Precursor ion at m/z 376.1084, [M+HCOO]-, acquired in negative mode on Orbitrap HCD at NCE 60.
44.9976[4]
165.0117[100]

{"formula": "C15H17N5O2S", "precursor_ion": "C16H18N5O4S-", "smiles": "Cc1nc2sccc2c(=O)n1CCNC(=O)c1ccnn1CC"}
